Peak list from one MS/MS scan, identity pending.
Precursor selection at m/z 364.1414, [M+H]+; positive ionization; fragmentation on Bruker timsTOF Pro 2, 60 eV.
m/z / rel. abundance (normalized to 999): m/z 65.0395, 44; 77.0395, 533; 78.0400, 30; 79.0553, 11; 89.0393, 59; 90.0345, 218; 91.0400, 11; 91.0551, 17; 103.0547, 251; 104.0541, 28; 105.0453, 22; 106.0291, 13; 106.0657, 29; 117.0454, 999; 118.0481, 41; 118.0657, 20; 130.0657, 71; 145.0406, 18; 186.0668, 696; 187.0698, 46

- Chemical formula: C19H17N5O3
- Connectivity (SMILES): Cc1nn(-c2ccccc2)nc1C(=O)Nc1ccc2c(c1)NC(=O)C(C)O2
- Known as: 5-methyl-N-(2-methyl-3-oxo-3,4-dihydro-2H-1,4-benzoxazin-6-yl)-2-phenyl-2H-1,2,3-triazole-4-carboxamide
